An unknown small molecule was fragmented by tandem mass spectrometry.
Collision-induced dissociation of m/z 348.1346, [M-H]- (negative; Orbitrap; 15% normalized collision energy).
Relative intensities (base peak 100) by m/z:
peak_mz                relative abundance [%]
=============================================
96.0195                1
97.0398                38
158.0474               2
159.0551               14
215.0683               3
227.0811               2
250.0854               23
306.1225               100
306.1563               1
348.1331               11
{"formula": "C20H19N3O3", "smiles": "Cc1cc(NC(=O)C(Cc2ccccc2)NC(=O)c2ccccc2)no1"}
